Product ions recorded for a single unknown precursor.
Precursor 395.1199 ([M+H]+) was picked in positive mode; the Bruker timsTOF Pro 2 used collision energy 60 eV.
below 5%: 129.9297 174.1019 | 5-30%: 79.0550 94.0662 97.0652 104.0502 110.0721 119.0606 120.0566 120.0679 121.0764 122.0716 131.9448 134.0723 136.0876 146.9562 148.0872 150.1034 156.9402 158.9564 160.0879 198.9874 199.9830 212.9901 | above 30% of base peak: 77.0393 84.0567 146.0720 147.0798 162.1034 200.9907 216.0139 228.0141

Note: [M+H]+ assumed; M = 395.1199 - 1.0073 = 394.1126 Da.
Allowing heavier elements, C16H23BrN6O fits at +2.4 ppm (RDBE 8).
Peak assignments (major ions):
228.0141 C8H11BrN3+, loss of C8H13N3O
216.0139 C7H11BrN3+, loss of C9H13N3O
162.1034 C9H12N3+, loss of C7H12BrN3O
156.9402 C4H2BrN2+, loss of C12H22N4O
146.0720 C8H8N3+, loss of C8H16BrN3O
84.0567 C3H6N3+, loss of C13H18BrN3O
77.0393 C6H5+, loss of C10H19BrN6O
The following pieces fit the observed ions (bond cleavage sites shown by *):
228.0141 *CNc1nc(C(C)C)ncc1Br
216.0139 *Nc1nc(C(C)C)ncc1Br
162.1034 *CC1CC(c2nncn2C)CC1*
156.9402 *c1ncc(Br)c(*)n1
Taken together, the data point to CC(C)c1ncc(Br)c(NCC2CC(c3nncn3C)CC2O)n1 (C16H23BrN6O).
